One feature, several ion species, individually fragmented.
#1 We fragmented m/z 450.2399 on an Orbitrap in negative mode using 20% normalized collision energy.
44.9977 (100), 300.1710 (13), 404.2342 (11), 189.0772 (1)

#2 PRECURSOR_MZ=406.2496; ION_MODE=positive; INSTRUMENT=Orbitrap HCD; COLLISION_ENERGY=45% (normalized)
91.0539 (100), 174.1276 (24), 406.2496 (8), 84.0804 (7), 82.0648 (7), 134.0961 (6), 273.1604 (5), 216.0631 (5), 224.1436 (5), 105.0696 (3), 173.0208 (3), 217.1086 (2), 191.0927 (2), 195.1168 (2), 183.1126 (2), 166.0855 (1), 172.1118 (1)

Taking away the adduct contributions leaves 405.2417 from 450.2399 as [M+HCOO]-; 405.2423 from 406.2496 as [M+H]+.
formula: C25H31N3O2
fragments: from the [M+HCOO]- precursor, 404.2342 C25H30N3O2-, 300.1710 C17H22N3O2-
smiles: O=C(NC1CCN(Cc2ccccc2)CC1)C1CC(=O)N(CCc2ccccc2)C1
name: N-(1-BENZYLPIPERIDIN-4-YL)-5-OXO-1-(2-PHENYLETHYL)PYRROLIDINE-3-CARBOXAMIDE
